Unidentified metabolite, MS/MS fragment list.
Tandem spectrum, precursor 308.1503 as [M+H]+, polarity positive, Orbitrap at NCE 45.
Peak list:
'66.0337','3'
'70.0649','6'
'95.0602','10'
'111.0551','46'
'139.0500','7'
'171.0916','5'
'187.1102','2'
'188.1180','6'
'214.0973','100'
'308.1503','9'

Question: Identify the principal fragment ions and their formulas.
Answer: 214.0973 C12H12N3O+; 188.1180 C11H14N3+; 95.0602 C5H7N2+
Question: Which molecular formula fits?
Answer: C17H17N5O
Question: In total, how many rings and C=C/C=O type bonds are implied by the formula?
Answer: 12
Question: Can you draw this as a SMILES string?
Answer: Cc1cnc(C(=O)Nc2cccc(-c3nc(C)c(C)[nH]3)c2)cn1
